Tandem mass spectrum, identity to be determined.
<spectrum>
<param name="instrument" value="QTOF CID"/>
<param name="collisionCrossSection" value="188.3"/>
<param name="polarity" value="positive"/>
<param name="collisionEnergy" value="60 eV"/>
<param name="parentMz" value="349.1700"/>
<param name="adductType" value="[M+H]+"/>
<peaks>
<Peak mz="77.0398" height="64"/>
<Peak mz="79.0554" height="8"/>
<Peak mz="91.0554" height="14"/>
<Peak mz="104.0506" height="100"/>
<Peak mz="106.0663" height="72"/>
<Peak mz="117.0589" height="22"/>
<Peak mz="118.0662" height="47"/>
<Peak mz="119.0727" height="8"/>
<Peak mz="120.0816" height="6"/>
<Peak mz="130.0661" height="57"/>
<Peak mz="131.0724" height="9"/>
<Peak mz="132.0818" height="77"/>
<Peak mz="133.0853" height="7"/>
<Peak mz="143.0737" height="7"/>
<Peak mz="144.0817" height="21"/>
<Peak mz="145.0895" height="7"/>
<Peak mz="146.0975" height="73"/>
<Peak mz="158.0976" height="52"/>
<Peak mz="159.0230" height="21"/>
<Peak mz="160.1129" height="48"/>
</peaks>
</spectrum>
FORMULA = C17H24N4O2S
SMILES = CCn1cc(S(=O)(=O)N(C)C2CCCN(c3ccccc3)C2)cn1
